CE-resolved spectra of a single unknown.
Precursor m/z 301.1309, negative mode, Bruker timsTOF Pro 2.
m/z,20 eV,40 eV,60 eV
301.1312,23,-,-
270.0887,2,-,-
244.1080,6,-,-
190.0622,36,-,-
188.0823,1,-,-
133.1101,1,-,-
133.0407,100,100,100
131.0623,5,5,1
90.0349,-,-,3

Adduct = [M-H]-
Fragments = 190.0622 C9H8N3O2-, 133.0407 C7H5N2O-
Formula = C15H18N4O3
Smiles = CNC(=O)Nc1cccc(NC(=O)c2cc(C(C)C)no2)c1
